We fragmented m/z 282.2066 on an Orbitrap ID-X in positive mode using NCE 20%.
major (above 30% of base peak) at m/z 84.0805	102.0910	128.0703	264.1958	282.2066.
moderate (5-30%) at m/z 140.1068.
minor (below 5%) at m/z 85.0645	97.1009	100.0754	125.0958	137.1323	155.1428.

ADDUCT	[M+H]+
PRECURSOR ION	C16H28NO3+
FRAGMENTS	264.1958 C16H26NO2+, 102.0910 C5H12NO+, 84.0805 C5H10N+
NEUTRAL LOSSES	H2O (water) to 264.1958
FORMULA	C16H27NO3
RDBE	4
CLASS	N-acylpyrrolidines
GROUPS	amide; ketone; alcohol; pyrrolidine
SMILES	CC=CCCCCC(=O)C(C)C(=O)N1CCCC1CO
REPORTED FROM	Penicillium citrinum
